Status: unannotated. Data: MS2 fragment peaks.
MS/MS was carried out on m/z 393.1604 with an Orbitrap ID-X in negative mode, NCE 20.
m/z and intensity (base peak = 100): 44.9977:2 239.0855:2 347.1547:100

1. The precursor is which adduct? [M+HCOO]-
2. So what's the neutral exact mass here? 348.1620
3. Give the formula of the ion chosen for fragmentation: C18H25N4O4S-
4. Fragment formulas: 347.1547 C17H23N4O2S-
5. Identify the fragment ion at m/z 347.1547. C17H23N4O2S-
6. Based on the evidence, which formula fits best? C17H24N4O2S
7. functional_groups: aniline nitrogen, sulfonamide, benzene ring, pyrazole
8. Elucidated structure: C1C(Cn2cccn2)CC1NS(=O)(=O)c1ccc(C)c(N(C)C)c1
